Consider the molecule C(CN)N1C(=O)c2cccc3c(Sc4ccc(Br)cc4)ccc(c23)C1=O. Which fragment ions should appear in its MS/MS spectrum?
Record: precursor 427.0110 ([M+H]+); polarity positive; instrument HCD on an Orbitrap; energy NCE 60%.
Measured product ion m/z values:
259.046,100 / 365.959,49 <C18H9BrNOS+> / 58.065,31 / 186.921,16 <C6H4BrS+> / 234.050,13 <C16H10S+> / 355.975,13 <C17H11BrNOS+> / 222.055,6 <C14H8NO2+> / 180.003,5 / 223.063,5 <C14H9NO2+> / 196.052,4 / 409.986,4 <C20H13BrNO2S+>
